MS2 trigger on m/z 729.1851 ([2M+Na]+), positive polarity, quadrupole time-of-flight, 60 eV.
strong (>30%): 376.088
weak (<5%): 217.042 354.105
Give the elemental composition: C19H13F2N3O2
